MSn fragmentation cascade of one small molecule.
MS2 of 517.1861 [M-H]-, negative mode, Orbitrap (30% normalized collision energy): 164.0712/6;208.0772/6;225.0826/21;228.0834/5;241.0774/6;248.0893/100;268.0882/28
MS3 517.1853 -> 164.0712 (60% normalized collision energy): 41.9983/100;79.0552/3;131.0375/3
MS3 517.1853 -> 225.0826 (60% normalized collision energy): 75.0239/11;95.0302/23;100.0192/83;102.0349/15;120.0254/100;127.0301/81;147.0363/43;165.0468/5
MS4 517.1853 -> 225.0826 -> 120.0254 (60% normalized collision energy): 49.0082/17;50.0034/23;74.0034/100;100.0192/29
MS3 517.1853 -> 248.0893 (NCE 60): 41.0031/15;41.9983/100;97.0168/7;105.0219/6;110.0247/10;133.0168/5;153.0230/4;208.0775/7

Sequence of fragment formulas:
C26H25F4N4O3- -(C17H15F4N3O)-> C9H10NO2-
C26H25F4N4O3- -(C12H15F3N2O3)-> C14H10FN2- -(C7H7N)-> C7H3FN-
Question: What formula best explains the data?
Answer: C26H26F4N4O3
Question: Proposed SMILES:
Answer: NC(=O)C(CC1CC1)C(CCC(F)(F)F)C(=O)NC1N=C(c2ccccc2)c2cccc(F)c2NC1=O
